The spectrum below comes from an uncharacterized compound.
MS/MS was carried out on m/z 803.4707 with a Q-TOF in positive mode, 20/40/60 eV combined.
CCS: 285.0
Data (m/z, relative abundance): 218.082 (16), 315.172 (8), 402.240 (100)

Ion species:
[2M+H]+
Calculate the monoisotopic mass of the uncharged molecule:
401.2315
Give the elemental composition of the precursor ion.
C44H63N6O8+
Which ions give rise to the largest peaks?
402.240 C22H32N3O4+; 315.172 C18H23N2O3+; 218.082 C12H12NO3+
Note: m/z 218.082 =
C12H12NO3+
Neutral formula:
C22H31N3O4
Note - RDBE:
9
Substructures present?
amide; tertiary amine; benzene ring; piperidine; morpholine
Structure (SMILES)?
N1(C(=O)c2cccc(NC(=O)C3CCCO3)c2)CCC(CN2CCOCC2)CC1
